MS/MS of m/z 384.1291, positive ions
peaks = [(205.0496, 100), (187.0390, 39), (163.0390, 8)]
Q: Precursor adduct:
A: [M+NH4]+
Q: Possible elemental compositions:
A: C17H18O9 (+0.5 ppm), C10H19Cl2F3N6O (+0.9 ppm), C9H13F3N10OS (+1.7 ppm), C13H18Cl2F2N6 (+4.0 ppm); 70 CHNOPSFCl formulas within 5 ppm
Q: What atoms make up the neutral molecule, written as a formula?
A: C17H18O9
Q: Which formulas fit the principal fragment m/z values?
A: 205.0496 C11H9O4+, 187.0390 C11H7O3+, 163.0390 C9H7O3+
Q: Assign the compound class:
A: Organic oxygen compounds > Organooxygen compounds > Carbohydrates and carbohydrate conjugates
Q: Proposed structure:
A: O=C(O)C=Cc1ccc2occc2c1OC1OC(CO)C(O)C(O)C1O
Q: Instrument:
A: Orbitrap ID-X
Q: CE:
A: 20% (normalized)
